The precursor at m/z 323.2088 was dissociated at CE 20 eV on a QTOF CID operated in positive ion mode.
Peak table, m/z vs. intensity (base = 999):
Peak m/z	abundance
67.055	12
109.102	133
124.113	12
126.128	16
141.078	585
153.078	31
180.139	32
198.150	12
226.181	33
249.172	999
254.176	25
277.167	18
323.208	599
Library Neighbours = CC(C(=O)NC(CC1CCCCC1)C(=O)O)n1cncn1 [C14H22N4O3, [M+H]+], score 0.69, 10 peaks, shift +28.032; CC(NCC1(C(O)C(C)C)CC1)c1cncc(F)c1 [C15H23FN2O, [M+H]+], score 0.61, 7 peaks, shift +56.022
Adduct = [M+H]+
Formula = C16H26N4O3
Fragments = 249.172 C13H21N4O+, 226.181 C13H24NO2+, 180.139 C11H18NO+, 153.078 C6H9N4O+, 141.078 C5H9N4O+, 109.102 C8H13+
Smiles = CCOC(=O)C(NC(=O)C(C)n1cncn1)C1CCCCCC1
